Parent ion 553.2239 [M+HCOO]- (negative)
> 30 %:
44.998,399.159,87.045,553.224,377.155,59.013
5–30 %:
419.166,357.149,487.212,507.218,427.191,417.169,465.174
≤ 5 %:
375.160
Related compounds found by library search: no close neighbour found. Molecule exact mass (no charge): 508.2273. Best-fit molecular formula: C27H34F2O7. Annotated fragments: 507.218 C27H33F2O7-; 487.212 C27H32FO7-; 87.045 C4H7O2-; 59.013 C2H3O2-; 44.998 CHO2-. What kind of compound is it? Lipids and lipid-like molecules > Steroids and steroid derivatives > Pregnane steroids. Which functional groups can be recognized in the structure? ester; ketone; alcohol; steroid-type tetracycle. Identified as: difluprednate. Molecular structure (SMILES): CCCC(=O)OC1(C(=O)COC(C)=O)CCC2C3CC(F)C4=CC(=O)C=CC4(C)C3(F)C(O)CC21C. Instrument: Orbitrap ID-X. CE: 20% (normalized).
